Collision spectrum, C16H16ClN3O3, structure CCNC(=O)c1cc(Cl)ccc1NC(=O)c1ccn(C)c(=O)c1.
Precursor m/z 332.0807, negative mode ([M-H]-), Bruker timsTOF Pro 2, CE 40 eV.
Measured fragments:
# S (30-100%)
80.0505 [C5H6N-]; 108.0456 [C6H6NO-]; 151.9912 [C7H3ClNO-]; 194.9970 [C8H4ClN2O2-]; 223.0282 [C10H8ClN2O2-]
# M (5-30%)
204.0226; 261.0436 [C13H10ClN2O2-]; 270.0070 [C13H5ClN3O2-]
Collision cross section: 177.8
